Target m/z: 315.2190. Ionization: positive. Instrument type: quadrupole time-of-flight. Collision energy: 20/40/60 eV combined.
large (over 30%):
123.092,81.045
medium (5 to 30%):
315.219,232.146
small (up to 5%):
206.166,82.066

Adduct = [M+H]+
Formula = C18H26N4O
Smiles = Cc1cccc(OC2CCN(Cc3cnn(C(C)C)c3)CC2)n1
Name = 2-methyl-6-[(1-{[1-(propan-2-yl)-1H-pyrazol-4-yl]methyl}piperidin-4-yl)oxy]pyridine
